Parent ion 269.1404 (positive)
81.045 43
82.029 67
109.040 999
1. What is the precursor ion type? [M+H]+
2. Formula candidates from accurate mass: C12H17FN4O2 (-1.6 ppm), C15H16N4O (+2.7 ppm), C11H21FO6 (+3.4 ppm), C9H18F2N4O3 (-5.9 ppm), C10H22FN2O3P (-7.8 ppm); 18 CHNOPSFCl formulas within 10 ppm
3. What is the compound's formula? C15H16N4O
4. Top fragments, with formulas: 109.040 C5H5N2O+; 81.045 C4H5N2+
5. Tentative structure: Cn1cc(C(=O)Nc2ccc(C(C)(C)C#N)cc2)cn1
6. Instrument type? Bruker timsTOF Pro 2
7. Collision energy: 60 eV
8. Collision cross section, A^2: 172.6
